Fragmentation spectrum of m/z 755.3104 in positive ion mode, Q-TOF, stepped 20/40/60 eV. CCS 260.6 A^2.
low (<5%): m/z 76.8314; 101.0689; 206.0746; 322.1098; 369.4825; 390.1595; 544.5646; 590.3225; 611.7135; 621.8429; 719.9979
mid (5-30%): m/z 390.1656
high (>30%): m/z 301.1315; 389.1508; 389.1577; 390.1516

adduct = [2M+Na]+
formula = C18H26N2O4S
smiles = C1CC(N(CC(=O)O)C(C)=O)CCCN1C(=O)CCCc1cccs1
name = 2-(N-{1-[4-(thiophen-2-yl)butanoyl]azepan-4-yl}acetamido)acetic acid
